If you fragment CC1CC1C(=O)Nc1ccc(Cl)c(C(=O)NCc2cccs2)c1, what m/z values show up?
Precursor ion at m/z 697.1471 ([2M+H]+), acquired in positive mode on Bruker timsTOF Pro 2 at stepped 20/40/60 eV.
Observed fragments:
BIG PEAKS | 236.0479 [C12H11ClNO2+],97.0112 [C5H5S+]
Ion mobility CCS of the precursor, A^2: 258.5
